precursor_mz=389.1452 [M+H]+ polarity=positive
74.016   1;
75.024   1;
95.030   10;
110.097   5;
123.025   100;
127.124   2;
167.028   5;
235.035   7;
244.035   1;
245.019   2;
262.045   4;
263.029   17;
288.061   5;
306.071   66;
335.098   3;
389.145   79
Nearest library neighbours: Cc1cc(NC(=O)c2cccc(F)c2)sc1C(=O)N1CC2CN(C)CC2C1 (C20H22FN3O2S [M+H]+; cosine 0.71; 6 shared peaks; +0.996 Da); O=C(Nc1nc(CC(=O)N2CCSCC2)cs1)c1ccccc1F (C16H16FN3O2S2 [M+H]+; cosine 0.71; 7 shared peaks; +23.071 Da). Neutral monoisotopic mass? 388.1369. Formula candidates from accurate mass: C13H21ClN8O4 (+1.3 ppm), C19H21FN4O2S (+2.6 ppm), C15H27ClF2N2O3S (-5.1 ppm), C13H21ClF4N6O (-5.7 ppm), C10H23Cl2FN10O (-9.8 ppm); 131 CHNOPSFCl formulas within 10 ppm. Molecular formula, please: C19H21FN4O2S. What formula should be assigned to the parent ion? C19H22FN4O2S+. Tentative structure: O=C(Cc1csc(NC(=O)c2ccccc2F)n1)NCCN1CC=CCC1. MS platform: Bruker timsTOF Pro 2. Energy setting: stepped 20/40/60 eV. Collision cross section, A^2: 195.8.
